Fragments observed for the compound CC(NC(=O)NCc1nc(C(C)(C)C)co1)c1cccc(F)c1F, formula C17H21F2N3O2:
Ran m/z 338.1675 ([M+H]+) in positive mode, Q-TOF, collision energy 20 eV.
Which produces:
110.097 <2.6> <C7H12N+>, 138.092 <28.7> <C8H12NO+>, 141.051 <4.5> <C8H7F2+>, 155.118 <100.0> <C8H15N2O+>, 181.097 <13.8> <C9H13N2O2+>, 198.124 <2.9> <C9H16N3O2+>, 338.168 <7.3> <C17H22F2N3O2+>
